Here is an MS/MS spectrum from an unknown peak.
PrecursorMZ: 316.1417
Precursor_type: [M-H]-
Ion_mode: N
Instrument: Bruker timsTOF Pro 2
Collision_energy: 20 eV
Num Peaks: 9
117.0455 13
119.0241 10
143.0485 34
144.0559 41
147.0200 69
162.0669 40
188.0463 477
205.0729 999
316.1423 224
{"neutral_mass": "317.1488", "precursor_ion": "C15H18N5O3-", "formula": "C15H19N5O3", "smiles": "Cc1nn(CC(=O)NC(=O)NC2CCCC2)c(=O)c(C#N)c1C"}
